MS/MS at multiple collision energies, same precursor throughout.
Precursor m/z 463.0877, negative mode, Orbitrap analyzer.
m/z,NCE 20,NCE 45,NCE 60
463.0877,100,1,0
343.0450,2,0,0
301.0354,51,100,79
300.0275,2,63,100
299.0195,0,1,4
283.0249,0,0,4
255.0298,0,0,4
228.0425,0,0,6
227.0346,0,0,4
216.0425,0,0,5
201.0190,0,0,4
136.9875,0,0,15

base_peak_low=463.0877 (C21H19O12-); base_peak_high=300.0275 (C15H8O7-)
Adduct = [M-H]-
Fragments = 301.0354 C15H9O7-, 300.0275 C15H8O7-
Formula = C21H20O12
Np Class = Shikimates and Phenylpropanoids > Flavonoids
Name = 6-Hydroxyluteolin 7-glucoside
Smiles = O=c1cc(-c2ccc(O)c(O)c2)oc2cc(OC3OC(CO)C(O)C(O)C3O)c(O)c(O)c12
